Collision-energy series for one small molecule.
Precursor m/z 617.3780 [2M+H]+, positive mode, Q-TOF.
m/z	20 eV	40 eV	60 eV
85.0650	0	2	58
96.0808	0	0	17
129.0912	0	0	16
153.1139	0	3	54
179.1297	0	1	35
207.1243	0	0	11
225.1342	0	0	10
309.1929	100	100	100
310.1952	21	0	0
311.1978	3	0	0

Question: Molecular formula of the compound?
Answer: C15H24N4O3
Question: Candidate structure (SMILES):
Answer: CC(OCC1CCCO1)C(=O)Nc1ccn(C2CCNC2)n1
